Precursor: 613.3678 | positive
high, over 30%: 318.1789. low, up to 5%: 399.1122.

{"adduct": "[2M+Na]+", "formula": "C15H25N3O3", "fragments": "318.1789 C15H25N3NaO3+", "instrument": "Bruker timsTOF Pro 2", "collision_energy": "40 eV", "ccs": "247.6"}
